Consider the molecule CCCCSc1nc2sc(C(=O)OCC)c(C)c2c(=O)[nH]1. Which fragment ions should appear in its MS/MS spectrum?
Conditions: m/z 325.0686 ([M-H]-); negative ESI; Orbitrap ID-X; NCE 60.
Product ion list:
41.9980 16 CNO-
57.9751 100
162.9963 2 C7H3N2OS-
194.0273 3
195.9761 7 C7H4N2OS2-
208.9839 2 C8H5N2OS2-
